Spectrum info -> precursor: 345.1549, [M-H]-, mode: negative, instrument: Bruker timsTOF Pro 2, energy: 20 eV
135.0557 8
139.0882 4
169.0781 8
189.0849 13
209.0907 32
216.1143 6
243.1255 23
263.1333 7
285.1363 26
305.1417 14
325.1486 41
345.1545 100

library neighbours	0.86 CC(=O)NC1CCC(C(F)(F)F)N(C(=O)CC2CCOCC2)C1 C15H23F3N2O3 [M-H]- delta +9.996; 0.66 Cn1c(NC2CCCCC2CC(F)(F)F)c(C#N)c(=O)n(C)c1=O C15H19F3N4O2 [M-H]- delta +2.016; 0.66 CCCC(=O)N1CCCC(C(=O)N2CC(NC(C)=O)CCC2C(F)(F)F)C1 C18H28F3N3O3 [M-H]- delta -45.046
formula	C15H21F3N4O2
precursor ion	C15H20F3N4O2-
fragments	325.1486 C15H19F2N4O2-; 305.1417 C15H18FN4O2-; 285.1363 C15H17N4O2-; 243.1255 C13H15N4O-; 209.0907 C8H12F3N2O-; 189.0849 C8H11F2N2O-; 169.0781 C8H10FN2O-; 135.0557 C7H7N2O-
smiles	CC(=O)NC1CCC(C(F)(F)F)N(C(=O)CCc2ccnn2C)C1
name	N-{1-[3-(1-methyl-1H-pyrazol-5-yl)propanoyl]-6-(trifluoromethyl)piperidin-3-yl}acetamide
